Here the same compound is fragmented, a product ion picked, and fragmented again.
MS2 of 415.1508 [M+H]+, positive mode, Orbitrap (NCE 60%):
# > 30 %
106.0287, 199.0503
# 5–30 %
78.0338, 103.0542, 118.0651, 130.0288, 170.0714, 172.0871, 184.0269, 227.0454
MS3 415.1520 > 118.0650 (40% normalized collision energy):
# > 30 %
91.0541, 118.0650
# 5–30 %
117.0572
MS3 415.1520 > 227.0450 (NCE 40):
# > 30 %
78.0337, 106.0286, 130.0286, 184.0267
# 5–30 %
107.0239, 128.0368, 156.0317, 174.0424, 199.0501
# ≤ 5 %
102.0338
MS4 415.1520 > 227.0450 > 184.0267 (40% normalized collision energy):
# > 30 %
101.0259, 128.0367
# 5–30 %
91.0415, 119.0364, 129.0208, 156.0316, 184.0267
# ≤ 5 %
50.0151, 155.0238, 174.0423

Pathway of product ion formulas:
C22H19N6O3+ -(C14H11N5O3)-> C8H8N+
C22H19N6O3+ -(C10H12N4)-> C12H7N2O3+ -(C2H3O)-> C10H4N2O2+
formula: C22H18N6O3
smiles: Cc1noc2nc(-c3ccco3)cc(C(=O)NCc3ccccc3Cn3cncn3)c12
